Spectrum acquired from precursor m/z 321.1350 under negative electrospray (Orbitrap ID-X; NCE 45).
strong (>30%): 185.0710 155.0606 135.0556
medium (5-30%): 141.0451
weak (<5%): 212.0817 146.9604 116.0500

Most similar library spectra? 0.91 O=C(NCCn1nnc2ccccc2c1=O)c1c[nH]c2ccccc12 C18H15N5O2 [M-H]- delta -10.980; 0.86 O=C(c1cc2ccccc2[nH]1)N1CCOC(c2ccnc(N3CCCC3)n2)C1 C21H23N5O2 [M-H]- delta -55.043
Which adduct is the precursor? [M-H]-
Monoisotopic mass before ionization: 322.1430
Formulas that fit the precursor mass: C18H26OS2 (-0.7 ppm), C18H18N4O2 (-2.2 ppm), C10H20ClFN8O (-3.1 ppm); 19 CHNOPSFCl formulas within 5 ppm
State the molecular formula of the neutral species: C18H18N4O2
Which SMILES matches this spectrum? c1nc(C2CC2)cc(=O)n1CCNC(=O)c1ccc2cc[nH]c2c1
